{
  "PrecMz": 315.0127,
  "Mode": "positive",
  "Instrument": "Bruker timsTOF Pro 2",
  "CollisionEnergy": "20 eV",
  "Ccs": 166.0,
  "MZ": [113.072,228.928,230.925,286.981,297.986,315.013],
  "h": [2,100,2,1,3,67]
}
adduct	[M+H]+
candidate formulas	C11H10F4O2S2 (-1.3 ppm), C13H12Cl2N2OS (+2.2 ppm), C9H7F4N2O4P (-8.1 ppm); 95 CHNOPSFCl formulas within 10 ppm
formula	C13H12Cl2N2OS
fragments	297.986 C13H10Cl2NOS+; 228.928 C9H3Cl2OS+
rdbe	8
smiles	NC1CCN(C(=O)c2sc3cc(Cl)ccc3c2Cl)C1
